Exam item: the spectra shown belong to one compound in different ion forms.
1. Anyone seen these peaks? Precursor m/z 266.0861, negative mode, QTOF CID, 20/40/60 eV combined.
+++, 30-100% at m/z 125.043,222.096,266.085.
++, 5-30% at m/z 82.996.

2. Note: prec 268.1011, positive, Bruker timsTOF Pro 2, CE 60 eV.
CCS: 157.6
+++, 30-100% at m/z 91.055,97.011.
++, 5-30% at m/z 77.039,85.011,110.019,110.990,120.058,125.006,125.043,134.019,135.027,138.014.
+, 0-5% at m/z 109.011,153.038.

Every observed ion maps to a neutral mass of 267.0934 from 266.0861 as [M-H]-, 267.0938 from 268.1011 as [M+H]+.
formula	C13H17NO3S
fragments	from the [M+H]+ precursor, 135.027 C8H7S+; 134.019 C8H6S+; 125.043 C7H9S+; 110.990 C5H3OS+; 110.019 C6H6S+
smiles	CC(C)c1ccsc1C(=O)N1CCC(C(=O)O)C1
